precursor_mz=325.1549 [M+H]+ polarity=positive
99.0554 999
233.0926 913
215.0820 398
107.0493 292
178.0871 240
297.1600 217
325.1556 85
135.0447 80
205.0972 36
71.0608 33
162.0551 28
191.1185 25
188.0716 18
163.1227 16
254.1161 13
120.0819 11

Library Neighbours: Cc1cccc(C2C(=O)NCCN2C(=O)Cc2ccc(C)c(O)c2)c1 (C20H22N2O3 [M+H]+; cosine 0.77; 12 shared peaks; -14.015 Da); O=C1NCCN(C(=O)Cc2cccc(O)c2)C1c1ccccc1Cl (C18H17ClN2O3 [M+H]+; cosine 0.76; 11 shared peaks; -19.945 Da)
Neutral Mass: 324.1474
Candidate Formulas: C19H20N2O3 (+0.7 ppm), C11H21F5N2O3 (+1.2 ppm), C19H23ClF2 (+6.1 ppm); 44 CHNOPSFCl formulas within 10 ppm
Formula: C19H20N2O3
Fragments: 233.0926 C12H13N2O3+; 215.0820 C12H11N2O2+; 178.0871 C10H12NO2+; 107.0493 C7H7O+; 99.0554 C4H7N2O+
Groups: amide, lactam, phenol, benzene ring, piperazine
Smiles: Cc1ccccc1C1C(=O)NCCN1C(=O)Cc1cccc(O)c1
Name: 4-[2-(3-hydroxyphenyl)acetyl]-3-(2-methylphenyl)piperazin-2-one
Instrument: Bruker timsTOF Pro 2
Collision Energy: 20 eV
Ccs: 177.9
